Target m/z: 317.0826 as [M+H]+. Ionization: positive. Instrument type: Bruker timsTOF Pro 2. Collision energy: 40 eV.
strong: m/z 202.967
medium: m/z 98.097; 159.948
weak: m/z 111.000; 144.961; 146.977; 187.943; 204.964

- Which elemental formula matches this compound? C14H18Cl2N2O2
- Composition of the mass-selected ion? C14H19Cl2N2O2+
- Putative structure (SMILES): COc1cc(Cl)c(Cl)cc1C(=O)NC1CC(N(C)C)C1
